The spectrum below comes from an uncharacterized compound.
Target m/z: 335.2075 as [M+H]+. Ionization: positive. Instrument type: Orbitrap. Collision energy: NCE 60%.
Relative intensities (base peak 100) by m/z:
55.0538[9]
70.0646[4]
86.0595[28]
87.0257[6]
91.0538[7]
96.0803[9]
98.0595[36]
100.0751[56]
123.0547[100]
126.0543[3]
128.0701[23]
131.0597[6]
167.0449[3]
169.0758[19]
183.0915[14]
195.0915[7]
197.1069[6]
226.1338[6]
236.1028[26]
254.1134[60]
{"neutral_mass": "334.2005", "fragments": "236.1028 C11H14N3O3+, 123.0547 C6H7N2O+, 100.0751 C5H10NO+, 98.0595 C5H8NO+, 96.0803 C6H10N+, 86.0595 C4H8NO+, 70.0646 C4H8N+, 55.0538 C4H7+", "diagnostic_ions": "100.0751 = methylene-morpholinium", "formula": "C17H26N4O3", "rdbe": "7", "smiles": "C(=O)(Cn1nc(C(=O)N2CCOCC2)cc1C)NC1CCCCC1"}
